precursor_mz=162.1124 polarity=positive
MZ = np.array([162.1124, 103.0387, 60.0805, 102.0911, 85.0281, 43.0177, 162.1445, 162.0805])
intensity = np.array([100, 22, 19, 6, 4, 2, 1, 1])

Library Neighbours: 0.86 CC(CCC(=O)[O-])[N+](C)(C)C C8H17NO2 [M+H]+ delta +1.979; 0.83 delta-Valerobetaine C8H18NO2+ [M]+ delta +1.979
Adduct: [M]+
Formula: C7H16NO3+
Precursor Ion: C7H16NO3+
Class: Quaternary ammonium salts
Smiles: C(=O)(O)CC(O)C[N+](C)(C)C
Name: L-carnitine
Reported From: Homo sapiens, Caenorhabditis elegans
Instrument: Orbitrap ID-X
Collision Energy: NCE 20
